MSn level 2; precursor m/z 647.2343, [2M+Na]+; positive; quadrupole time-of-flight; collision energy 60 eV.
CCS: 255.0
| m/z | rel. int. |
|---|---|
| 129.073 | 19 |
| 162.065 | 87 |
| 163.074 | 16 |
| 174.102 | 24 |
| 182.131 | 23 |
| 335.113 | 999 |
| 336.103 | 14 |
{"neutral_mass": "312.1222", "formula": "C16H16N4O3", "smiles": "c12ccc(OC)cc1cc(C(=O)NCc1nnc(C3CC3)o1)[nH]2"}
